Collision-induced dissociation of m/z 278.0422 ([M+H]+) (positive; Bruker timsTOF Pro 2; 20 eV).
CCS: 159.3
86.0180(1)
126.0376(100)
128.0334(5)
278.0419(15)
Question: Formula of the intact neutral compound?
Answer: C12H11N3OS2
Question: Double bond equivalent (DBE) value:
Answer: 9
Question: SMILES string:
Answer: Cc1nc(Cn2cnc3sccc3c2=O)sc1C
Question: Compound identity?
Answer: 3-[(4,5-dimethyl-1,3-thiazol-2-yl)methyl]-3H,4H-thieno[2,3-d]pyrimidin-4-one
